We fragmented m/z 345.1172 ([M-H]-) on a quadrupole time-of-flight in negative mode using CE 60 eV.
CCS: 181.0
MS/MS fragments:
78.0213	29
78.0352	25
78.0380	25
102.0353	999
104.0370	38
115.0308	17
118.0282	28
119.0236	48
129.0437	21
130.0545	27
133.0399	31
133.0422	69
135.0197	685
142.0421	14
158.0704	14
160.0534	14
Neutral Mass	346.1241
Formula	C17H16F2N4O2
Fragments	135.0197 C6H3N2O2-; 133.0399 C7H5N2O-; 119.0236 C6H3N2O-; 104.0370 C6H4N2-; 102.0353 C7H4N-
Groups	nitrile; urea; benzene ring; pyridine
Smiles	CN(Cc1cccc(C#N)c1)C(=O)Nc1cccnc1OCC(F)F
